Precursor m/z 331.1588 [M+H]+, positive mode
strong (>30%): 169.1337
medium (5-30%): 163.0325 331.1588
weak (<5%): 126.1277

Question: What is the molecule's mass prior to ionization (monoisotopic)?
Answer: 330.1514
Question: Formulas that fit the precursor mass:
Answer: C11H21F3N4O4 (+0.1 ppm), C17H22N4OS (+0.3 ppm), C9H26N6O3S2 (+2.2 ppm), C16H26O5S (+4.3 ppm), C14H28F2O2S2 (+5.0 ppm); 25 CHNOPSFCl formulas within 5 ppm
Question: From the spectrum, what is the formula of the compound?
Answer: C17H22N4OS
Question: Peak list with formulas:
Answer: 169.1337 C9H17N2O+, 163.0325 C8H7N2S+
Question: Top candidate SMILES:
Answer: CCN1CCC(CNC(=O)c2nc(-c3ccccc3)ns2)CC1
Question: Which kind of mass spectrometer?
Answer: Orbitrap ID-X
Question: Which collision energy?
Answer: NCE 30
